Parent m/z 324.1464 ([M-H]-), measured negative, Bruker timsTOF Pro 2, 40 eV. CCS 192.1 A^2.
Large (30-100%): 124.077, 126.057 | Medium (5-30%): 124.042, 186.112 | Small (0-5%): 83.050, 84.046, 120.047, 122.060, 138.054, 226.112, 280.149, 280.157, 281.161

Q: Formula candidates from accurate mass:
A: C9H20F5N5O2 (-0.1 ppm), C9H21ClFN9O (-1.5 ppm), C16H23NO6 (+3.5 ppm), C10H24FN7S2 (+5.6 ppm), C13H25ClFN3O3 (-9.8 ppm); 28 CHNOPSFCl formulas within 10 ppm
Q: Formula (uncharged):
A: C16H23NO6
Q: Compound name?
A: 2-methyl-5-({N-methyl-2-[(oxolan-2-yl)methoxy]propanamido}methyl)furan-3-carboxylic acid
Q: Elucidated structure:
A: Cc1oc(CN(C)C(=O)C(C)OCC2CCCO2)cc1C(=O)O
